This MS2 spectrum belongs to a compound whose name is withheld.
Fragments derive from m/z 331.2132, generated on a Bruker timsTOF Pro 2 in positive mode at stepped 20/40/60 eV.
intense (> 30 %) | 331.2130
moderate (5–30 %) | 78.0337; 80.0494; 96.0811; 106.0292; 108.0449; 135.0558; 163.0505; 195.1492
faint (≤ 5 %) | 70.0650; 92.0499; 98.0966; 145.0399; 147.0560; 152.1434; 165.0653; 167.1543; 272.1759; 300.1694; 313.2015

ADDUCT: [M+H]+
FORMULA: C18H26N4O2
SMILES: N1(C(=O)c2ccc(C(=O)NC)nc2)CCC(C2CCN(C)CC2)C1
